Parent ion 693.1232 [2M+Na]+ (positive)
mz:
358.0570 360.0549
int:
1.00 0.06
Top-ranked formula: C15H14ClN3O4. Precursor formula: C30H28Cl2N6NaO8+. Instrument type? Bruker timsTOF Pro 2. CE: 20 eV. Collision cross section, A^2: 242.7.
